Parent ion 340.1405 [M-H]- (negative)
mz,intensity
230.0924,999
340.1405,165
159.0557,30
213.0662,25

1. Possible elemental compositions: C11H20N9O2P (+0.1 ppm), C12H19F4N5O2 (+0.8 ppm), C12H28ClN5S2 (+0.9 ppm), C13H24FNO8 (-2.4 ppm), C17H19N5O3 (-3.0 ppm); 23 CHNOPSFCl formulas within 5 ppm
2. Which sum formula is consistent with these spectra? C17H19N5O3
3. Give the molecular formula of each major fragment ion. 230.0924 C12H12N3O2-
4. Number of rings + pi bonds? 11
5. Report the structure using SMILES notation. Cc1noc(CCNC(=O)CCCc2nc(=O)c3ccccc3[nH]2)n1
6. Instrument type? Orbitrap ID-X
7. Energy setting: NCE 20
